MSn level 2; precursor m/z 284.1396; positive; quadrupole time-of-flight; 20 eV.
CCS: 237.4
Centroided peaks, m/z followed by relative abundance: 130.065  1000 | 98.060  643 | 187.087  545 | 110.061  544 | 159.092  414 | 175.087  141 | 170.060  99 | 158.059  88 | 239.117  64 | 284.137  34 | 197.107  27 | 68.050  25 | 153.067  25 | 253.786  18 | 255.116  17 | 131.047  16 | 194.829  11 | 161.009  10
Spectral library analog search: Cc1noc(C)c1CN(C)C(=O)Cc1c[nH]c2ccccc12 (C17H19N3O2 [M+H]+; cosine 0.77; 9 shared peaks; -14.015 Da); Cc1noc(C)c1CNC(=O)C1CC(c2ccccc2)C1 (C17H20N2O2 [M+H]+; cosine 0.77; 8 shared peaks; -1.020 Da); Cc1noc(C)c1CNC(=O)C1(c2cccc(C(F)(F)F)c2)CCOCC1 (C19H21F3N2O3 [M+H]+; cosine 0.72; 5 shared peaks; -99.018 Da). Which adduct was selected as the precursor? [M+H]+. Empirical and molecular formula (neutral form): C16H17N3O2. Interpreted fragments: 187.087 C11H11N2O+; 159.092 C10H11N2+; 130.065 C9H8N+; 110.061 C6H8NO+; 98.060 C5H8NO+. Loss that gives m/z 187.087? C5H7NO. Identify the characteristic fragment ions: 130.065 = indolylmethyl (quinolinium). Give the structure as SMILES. Cc1noc(C)c1CNC(=O)Cc1c[nH]c2ccccc12.
